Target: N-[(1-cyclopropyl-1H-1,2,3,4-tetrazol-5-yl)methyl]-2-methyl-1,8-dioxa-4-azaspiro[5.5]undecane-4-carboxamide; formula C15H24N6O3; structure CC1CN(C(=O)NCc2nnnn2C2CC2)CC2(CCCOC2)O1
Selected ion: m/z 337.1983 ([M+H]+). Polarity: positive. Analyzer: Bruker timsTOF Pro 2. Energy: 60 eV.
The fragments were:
{"productMz": [67.0555, 69.0712, 70.0655, 77.0386, 79.0546, 83.0241, 84.0449, 87.0444, 88.0769, 97.0657, 98.0976, 126.0932],
 "ab": [0.17, 0.18, 0.34, 0.34, 0.51, 0.20, 0.40, 0.18, 0.18, 1.00, 0.98, 0.37],
 "label": ["C5H7+", "C5H9+", "C4H8N+", "C6H5+", "C6H7+", "C3H3N2O+", "C4H6NO+", "C4H7O2+", "C4H10NO+", "C6H9O+", "C6H12N+", "C7H12NO+"]}
